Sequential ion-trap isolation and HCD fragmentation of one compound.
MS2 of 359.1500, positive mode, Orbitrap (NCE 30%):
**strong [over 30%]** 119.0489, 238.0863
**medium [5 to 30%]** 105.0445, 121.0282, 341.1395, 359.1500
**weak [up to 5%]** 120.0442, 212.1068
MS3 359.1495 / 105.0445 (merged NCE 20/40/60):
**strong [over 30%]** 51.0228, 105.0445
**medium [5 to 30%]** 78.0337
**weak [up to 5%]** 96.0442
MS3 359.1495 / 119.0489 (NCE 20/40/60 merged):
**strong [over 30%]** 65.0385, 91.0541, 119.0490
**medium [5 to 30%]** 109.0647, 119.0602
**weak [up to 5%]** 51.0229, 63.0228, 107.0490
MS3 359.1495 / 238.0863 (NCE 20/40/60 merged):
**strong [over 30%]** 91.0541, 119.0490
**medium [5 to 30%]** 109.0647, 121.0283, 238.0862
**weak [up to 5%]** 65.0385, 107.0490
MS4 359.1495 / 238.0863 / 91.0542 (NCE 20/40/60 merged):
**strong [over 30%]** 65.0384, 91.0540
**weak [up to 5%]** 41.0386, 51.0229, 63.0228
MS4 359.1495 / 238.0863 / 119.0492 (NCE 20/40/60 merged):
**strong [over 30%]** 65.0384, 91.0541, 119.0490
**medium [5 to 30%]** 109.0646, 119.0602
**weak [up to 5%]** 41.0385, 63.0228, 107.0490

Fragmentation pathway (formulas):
C21H19N4O2+, minus C15H14N2O2 gives C6H5N2+
C21H19N4O2+, minus C13H12N4O gives C8H7O+
C21H19N4O2+, minus C6H7N3 gives C15H12NO2+, minus C8H5NO2 gives C7H7+
C21H19N4O2+, minus C6H7N3 gives C15H12NO2+, minus C7H5NO gives C8H7O+
{"adduct": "[M+H]+", "formula": "C21H18N4O2", "smiles": "Cc1cccc(C(=O)Nc2ccc(C(=O)NN=Cc3cccnc3)cc2)c1"}
